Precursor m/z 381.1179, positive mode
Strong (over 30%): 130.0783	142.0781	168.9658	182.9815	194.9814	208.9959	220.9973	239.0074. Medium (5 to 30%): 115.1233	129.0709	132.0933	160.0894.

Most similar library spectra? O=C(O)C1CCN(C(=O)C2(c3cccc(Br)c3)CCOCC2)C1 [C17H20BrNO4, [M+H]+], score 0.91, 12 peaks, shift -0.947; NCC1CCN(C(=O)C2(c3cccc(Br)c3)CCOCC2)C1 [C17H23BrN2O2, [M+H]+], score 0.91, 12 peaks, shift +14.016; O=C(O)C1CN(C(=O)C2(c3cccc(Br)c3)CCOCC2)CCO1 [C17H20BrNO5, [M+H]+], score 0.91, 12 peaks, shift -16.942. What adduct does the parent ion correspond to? [M+H]+. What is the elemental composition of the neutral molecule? C18H25BrN2O2. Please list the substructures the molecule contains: amide, secondary amine, benzene ring, pyrrolidine, aryl bromide. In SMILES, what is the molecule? CNCC1CCN(C(=O)C2(c3cccc(Br)c3)CCOCC2)C1. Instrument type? Bruker timsTOF Pro 2. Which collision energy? 40 eV. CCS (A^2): 176.6.
